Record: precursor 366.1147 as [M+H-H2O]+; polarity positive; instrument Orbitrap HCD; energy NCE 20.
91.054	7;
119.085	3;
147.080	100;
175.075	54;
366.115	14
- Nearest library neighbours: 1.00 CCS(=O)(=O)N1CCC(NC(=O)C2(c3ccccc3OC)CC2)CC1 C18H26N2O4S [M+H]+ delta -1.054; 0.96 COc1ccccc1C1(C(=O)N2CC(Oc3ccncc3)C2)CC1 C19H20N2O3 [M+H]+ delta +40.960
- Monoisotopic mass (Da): 383.1191
- Predicted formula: C21H21NO4S
- Output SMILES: COc1ccccc1C1(C(=O)NCC(O)(c2ccsc2)c2ccco2)CC1
